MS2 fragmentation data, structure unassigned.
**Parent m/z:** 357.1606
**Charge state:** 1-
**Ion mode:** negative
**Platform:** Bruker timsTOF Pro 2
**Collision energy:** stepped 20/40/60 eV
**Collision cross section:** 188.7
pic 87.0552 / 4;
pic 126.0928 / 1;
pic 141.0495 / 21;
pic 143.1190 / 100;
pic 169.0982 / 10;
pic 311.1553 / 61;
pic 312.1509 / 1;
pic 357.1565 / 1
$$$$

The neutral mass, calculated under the [M+HCOO]- assumption, is 357.1606 - 44.9982 = 312.1624 Da.
Elemental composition C14H24N4O2S (+1.3 ppm, RDBE 5), picked from 29 formulas within 10 ppm.
Interpretation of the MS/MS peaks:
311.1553 C14H23N4O2S-, loss of formic acid from the adduct (CH2O2)
169.0982 C8H13N2O2-, loss of C7H12N2O2S
143.1190 C7H15N2O-, loss of C8H10N2O3S
141.0495 C6H9N2S-, loss of C9H16N2O4
87.0552 C3H7N2O-, loss of C12H18N2O3S
Our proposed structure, Cc1nc(C(C)NC(=O)NC(C)C(=O)NC(C)(C)C)cs1, matches the formula C14H24N4O2S.
